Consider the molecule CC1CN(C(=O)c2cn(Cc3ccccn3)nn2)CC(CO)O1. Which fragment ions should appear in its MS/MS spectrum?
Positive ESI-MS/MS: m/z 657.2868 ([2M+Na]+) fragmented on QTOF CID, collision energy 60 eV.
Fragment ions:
73.0482/35
98.0956/32 (C6H12N+)
115.1230/92
176.0586/32
178.1305/32
178.1344/38
183.0525/999
184.0481/36 (C8H7N3NaO+)
221.1375/55 (C9H18N4NaO+)
221.1423/119
340.1391/412 (C15H19N5NaO3+)
